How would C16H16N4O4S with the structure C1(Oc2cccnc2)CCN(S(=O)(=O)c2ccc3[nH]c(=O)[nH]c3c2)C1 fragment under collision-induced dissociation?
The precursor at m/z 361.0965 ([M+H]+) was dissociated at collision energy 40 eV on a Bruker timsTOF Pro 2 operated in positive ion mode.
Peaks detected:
197.002 14 C7H5N2O3S+
149.035 16
133.040 55 C7H5N2O+
105.046 4 C6H5N2+
96.045 100 C5H6NO+
70.065 8 C4H8N+
68.050 3 C4H6N+
Collision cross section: 185.4
